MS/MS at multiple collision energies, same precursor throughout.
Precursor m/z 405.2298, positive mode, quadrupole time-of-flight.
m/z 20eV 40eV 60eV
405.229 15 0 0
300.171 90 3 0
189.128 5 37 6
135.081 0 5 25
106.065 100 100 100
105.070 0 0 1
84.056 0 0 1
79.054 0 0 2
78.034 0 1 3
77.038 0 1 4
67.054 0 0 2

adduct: [M+H]+
formula: C24H28N4O2
smiles: c1cc(NC(=O)C2(c3ccc(C)c(OC)c3)CCCC2)nn1CCc1ccncc1
